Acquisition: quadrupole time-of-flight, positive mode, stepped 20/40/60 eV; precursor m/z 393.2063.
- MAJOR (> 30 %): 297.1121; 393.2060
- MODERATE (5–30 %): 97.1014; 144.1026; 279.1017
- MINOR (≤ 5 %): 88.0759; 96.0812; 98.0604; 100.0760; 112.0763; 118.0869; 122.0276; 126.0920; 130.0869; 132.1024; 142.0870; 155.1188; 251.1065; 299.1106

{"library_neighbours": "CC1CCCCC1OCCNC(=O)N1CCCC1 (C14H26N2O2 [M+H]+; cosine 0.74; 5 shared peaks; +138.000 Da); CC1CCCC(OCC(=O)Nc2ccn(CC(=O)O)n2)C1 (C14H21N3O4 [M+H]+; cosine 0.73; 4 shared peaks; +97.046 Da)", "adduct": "[M+H]+", "candidate_formulas": "C17H32N2O6S (+2.3 ppm), C20H28F4O3 (+4.0 ppm), C15H26F6N4O (-5.2 ppm), C21H24N6O2 (+7.5 ppm); 81 CHNOPSFCl formulas within 10 ppm", "formula": "C17H32N2O6S", "fragments": "297.1121 C10H21N2O6S+, 279.1017 C10H19N2O5S+, 144.1026 C7H14NO2+, 142.0870 C7H12NO2+, 122.0276 C3H8NO2S+, 118.0869 C5H12NO2+, 112.0763 C6H10NO+, 97.1014 C7H13+", "diagnostic_ions": "100.0760 = methylene-morpholinium", "smiles": "C(COC1CCCCC1C)N1CCOC(CN(CC(=O)O)S(C)(=O)=O)C1", "name": "2-{N-[(4-{2-[(2-methylcyclohexyl)oxy]ethyl}morpholin-2-yl)methyl]methanesulfonamido}acetic acid"}
